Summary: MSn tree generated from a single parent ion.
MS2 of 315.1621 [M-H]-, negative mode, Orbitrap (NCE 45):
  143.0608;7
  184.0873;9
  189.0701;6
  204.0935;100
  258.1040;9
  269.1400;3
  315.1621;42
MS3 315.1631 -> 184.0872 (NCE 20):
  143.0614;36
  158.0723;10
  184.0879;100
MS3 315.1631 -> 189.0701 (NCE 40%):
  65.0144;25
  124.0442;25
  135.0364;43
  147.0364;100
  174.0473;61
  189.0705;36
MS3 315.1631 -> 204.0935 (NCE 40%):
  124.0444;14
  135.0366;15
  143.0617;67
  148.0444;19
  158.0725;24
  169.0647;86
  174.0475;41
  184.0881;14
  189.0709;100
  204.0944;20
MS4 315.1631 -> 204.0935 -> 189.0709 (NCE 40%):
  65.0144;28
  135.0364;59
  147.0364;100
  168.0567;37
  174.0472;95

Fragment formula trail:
C17H20FN4O- -(C6H10FNO)-> C11H10N3-
C17H20FN4O- -(C6H9NO)-> C11H11FN3- -(CH3)-> C10H8FN3-
State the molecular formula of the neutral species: C17H21FN4O
Structure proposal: Cc1cc(C)n(-c2ccc(NC(=O)C3CCN(C)C3)cc2F)n1
